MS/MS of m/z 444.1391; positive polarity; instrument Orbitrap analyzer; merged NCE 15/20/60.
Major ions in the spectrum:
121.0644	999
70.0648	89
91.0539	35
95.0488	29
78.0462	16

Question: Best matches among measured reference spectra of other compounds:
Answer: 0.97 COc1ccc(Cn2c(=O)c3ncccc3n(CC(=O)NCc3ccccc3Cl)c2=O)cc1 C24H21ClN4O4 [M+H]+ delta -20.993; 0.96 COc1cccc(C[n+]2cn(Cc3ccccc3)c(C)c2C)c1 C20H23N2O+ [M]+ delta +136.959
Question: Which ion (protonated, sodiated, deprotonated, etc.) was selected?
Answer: [M+H]+
Question: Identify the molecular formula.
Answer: C22H22FN3O4S
Question: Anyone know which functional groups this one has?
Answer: amide, methoxy, aniline nitrogen, sulfonamide, benzene ring, aryl fluoride
Question: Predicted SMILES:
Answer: COc1ccc(CN(C(=O)c2cc(S(=O)(=O)Nc3ccccc3F)c[nH]2)C2CC2)cc1
